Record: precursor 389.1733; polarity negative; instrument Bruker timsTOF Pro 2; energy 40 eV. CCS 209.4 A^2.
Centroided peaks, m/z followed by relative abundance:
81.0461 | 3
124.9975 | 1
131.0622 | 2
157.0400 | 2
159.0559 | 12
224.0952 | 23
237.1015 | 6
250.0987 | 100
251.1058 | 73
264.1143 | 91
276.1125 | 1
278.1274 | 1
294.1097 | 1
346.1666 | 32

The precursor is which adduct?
[M-H]-
State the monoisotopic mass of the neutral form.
390.1804
Assign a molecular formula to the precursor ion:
C21H21N6O2-
For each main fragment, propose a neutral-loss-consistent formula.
346.1666 C20H20N5O-, 264.1143 C16H14N3O-, 250.0987 C15H12N3O-, 237.1015 C15H13N2O-, 159.0559 C9H7N2O-
Note: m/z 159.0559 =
C9H7N2O-
In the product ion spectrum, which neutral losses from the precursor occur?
CHNO (isocyanic acid) to 346.1666
Molecular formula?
C21H22N6O2
Double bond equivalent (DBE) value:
14
Functional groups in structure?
amide; aniline nitrogen; urea; benzene ring; imidazole
Identify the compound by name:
6-(4-{[(1-methyl-1H-imidazol-2-yl)methyl]amino}benzamido)-2,3-dihydro-1H-indole-1-carboxamide
Translate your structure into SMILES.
N(Cc1nccn1C)c1ccc(C(=O)Nc2ccc3c(c2)N(C(N)=O)CC3)cc1
